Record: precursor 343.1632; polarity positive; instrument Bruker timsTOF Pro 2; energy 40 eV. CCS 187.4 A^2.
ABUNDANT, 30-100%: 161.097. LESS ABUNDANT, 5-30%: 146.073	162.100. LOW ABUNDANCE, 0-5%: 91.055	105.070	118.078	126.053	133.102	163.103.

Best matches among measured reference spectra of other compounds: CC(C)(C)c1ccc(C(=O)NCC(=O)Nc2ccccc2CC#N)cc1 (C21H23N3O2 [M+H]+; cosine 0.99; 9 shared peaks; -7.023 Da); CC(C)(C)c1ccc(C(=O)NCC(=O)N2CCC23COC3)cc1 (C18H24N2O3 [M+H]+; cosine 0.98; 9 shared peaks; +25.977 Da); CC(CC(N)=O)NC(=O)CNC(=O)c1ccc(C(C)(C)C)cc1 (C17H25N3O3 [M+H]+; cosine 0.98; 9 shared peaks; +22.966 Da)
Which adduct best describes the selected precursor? [M+H]+
Monoisotopic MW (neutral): 342.1555
Candidate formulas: C17H21F3N2O2 (+1.2 ppm), C7H19F5N8O2 (+2.4 ppm), C12H28ClN4O3P (-8.3 ppm), C16H29Cl2FO2 (+8.9 ppm); 56 CHNOPSFCl formulas within 10 ppm
Formula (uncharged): C17H21F3N2O2
Annotated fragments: 126.053 C4H7F3N+
Can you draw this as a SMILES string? CC(C)(C)c1ccc(C(=O)NCC(=O)N2CC(C(F)(F)F)C2)cc1
